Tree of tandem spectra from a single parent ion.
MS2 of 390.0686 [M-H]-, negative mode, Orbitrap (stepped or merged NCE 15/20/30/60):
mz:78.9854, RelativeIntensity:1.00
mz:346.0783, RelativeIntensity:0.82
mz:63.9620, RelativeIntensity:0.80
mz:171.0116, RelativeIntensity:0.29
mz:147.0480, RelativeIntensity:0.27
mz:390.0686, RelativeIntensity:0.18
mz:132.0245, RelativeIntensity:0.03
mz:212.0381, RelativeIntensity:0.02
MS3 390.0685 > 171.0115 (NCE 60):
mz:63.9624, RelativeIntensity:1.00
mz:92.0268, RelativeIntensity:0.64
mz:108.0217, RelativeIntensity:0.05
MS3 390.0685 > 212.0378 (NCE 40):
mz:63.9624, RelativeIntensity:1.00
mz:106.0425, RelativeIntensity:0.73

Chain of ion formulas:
C15H20NO7S2- -(C8H13NO4S)-> C7H7O3S-
C15H20NO7S2- -(C6H10O4S)-> C9H10NO3S-
Question: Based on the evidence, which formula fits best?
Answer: C15H21NO7S2
Question: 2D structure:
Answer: COc1ccc(S(=O)(=O)N2CCCC(S(C)(=O)=O)CC2)cc1C(=O)O
